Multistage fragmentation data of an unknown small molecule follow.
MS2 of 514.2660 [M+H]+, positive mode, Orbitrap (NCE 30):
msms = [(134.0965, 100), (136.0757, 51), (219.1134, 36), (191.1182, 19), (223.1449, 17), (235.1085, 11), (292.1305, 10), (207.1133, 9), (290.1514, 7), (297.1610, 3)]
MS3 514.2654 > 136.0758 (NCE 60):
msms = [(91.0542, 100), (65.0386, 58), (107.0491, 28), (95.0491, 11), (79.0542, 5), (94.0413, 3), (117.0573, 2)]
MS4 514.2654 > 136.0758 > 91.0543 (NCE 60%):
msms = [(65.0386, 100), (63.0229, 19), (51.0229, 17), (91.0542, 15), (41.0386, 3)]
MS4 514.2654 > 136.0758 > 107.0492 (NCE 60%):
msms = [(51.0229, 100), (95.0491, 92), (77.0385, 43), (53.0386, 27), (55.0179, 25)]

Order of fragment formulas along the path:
C26H36N5O6+ -(C18H26N4O5)-> C8H10NO+ -(CH3NO)-> C7H7+
C26H36N5O6+ -(C18H26N4O5)-> C8H10NO+ -(CH3N)-> C7H7O+
formula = C26H35N5O6
smiles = CC(NC(=O)C(N)Cc1ccc(O)cc1)C(=O)NCC(=O)N(C)C(Cc1ccccc1)C(=O)NCCO
name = DAMGO
